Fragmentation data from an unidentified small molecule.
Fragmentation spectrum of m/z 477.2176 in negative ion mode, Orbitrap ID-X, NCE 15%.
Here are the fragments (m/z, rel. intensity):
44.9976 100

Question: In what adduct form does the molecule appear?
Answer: [M+HCOO]-
Question: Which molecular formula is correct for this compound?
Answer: C22H32N4O3S
Question: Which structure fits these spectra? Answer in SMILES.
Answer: c1cc(Cn2nc(C)c(S(=O)(=O)N3CCC(C)CC3)c2C)ccc1C(=O)NC(C)C
Question: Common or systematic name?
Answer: 4-({3,5-DIMETHYL-4-[(4-METHYLPIPERIDIN-1-YL)SULFONYL]-1H-PYRAZOL-1-YL}METHYL)-N-(PROPAN-2-YL)BENZAMIDE
